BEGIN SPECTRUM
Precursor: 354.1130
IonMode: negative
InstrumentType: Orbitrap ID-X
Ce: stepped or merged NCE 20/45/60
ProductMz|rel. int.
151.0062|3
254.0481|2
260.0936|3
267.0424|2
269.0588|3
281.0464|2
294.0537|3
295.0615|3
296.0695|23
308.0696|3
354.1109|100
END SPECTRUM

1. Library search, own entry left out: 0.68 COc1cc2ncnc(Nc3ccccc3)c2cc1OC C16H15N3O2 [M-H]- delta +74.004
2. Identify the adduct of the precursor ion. [M-H]-
3. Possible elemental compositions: C12H23Cl2F4N3 (-0.7 ppm), C18H18ClN5O (+0.8 ppm), C15H18F5NO3 (-1.1 ppm); 41 CHNOPSFCl formulas within 5 ppm
4. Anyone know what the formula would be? C18H18ClN5O
5. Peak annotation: 308.0696 C16H11ClN5-; 296.0695 C15H11ClN5-; 260.0936 C15H10N5-
6. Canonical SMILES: OCCCNc1cc(-c2ccnc(Nc3cccc(Cl)c3)n2)ccn1
